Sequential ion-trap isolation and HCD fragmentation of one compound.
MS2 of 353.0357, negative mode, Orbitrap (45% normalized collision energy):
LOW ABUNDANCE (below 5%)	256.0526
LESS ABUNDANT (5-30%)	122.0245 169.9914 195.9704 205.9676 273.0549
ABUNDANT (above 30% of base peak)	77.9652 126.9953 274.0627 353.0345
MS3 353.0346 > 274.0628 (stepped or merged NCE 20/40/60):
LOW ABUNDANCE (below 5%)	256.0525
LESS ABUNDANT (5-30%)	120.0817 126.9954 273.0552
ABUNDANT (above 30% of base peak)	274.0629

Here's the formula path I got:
C15H14ClN2O4S- -(HNO2S)-> C15H13ClNO2-
- Which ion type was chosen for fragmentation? [M-H]-
- Molecular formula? C15H15ClN2O4S
- Best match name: Xipamide
- Can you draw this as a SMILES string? c1(C)cccc(C)c1NC(=O)c1cc(S(N)(=O)=O)c(Cl)cc1O
